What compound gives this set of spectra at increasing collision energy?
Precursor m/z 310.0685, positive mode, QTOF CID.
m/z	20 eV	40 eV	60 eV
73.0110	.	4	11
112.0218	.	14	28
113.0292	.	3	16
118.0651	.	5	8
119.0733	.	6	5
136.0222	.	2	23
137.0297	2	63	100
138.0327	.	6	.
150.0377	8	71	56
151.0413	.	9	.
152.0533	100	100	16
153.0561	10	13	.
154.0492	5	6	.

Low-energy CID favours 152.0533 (C8H10NS+), whereas high-energy CID favours 137.0297 (C7H7NS+).
Fragmented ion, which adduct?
[M+H]+
Assign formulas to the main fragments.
152.0533 C8H10NS+; 150.0377 C8H8NS+; 137.0297 C7H7NS+; 136.0222 C7H6NS+; 113.0292 C5H7NS+; 112.0218 C5H6NS+
State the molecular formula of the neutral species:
C13H15N3O2S2
Proposed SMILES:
Cc1cnc(C(NS(=O)(=O)c2cccnc2)C2CC2)s1
